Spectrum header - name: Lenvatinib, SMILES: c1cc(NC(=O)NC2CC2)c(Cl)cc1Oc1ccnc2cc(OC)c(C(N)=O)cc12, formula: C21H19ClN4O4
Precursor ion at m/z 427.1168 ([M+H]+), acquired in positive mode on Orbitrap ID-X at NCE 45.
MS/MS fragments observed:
strong, >30%: 370.058 [C18H13ClN3O4+]
medium, 5-30%: 312.029 344.079 [C17H15ClN3O3+]
weak, <5%: 338.032 [C17H9ClN3O3+]
